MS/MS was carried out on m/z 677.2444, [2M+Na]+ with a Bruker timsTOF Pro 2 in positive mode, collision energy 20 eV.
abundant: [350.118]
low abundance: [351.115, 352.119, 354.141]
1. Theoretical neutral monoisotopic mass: 327.1282
2. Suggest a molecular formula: C16H19F2NO4
